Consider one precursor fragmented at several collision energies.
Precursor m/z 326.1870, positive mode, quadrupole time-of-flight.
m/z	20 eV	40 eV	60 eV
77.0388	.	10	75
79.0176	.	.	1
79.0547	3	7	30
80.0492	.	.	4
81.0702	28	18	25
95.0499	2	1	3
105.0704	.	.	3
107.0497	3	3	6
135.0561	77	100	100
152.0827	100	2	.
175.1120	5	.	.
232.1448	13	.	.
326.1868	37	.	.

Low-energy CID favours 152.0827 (C7H10N3O+), whereas high-energy CID favours 135.0561 (C7H7N2O+).
adduct: [M+H]+
formula: C19H23N3O2
smiles: c1(C(=O)NC2CCC(Oc3ccccc3)CC2)cc(C2CC2)[nH]n1
